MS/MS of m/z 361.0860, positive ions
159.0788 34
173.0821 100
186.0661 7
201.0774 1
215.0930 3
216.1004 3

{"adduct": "[M+H]+", "candidate_formulas": "C17H14ClFN4O2 (-0.6 ppm), C20H15F3OS (-2.4 ppm), C10H14ClFN10S (-2.5 ppm), C14H15ClF2N4O3 (-3.8 ppm); 64 CHNOPSFCl formulas within 5 ppm", "formula": "C17H14ClFN4O2", "precursor_ion": "C17H15ClFN4O2+", "smiles": "O=C(COc1ccc(F)cc1Cl)NCc1ccc(-n2ccnc2)nc1", "instrument": "Orbitrap ID-X", "collision_energy": "NCE 45"}
